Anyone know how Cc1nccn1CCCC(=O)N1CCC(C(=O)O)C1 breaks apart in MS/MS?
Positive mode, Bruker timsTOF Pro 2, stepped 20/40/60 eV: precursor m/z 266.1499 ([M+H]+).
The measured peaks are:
peak_mz int
70.0655 5
98.0602 5
142.0502 5
184.0975 100
266.1506 3
Ion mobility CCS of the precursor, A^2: 233.9
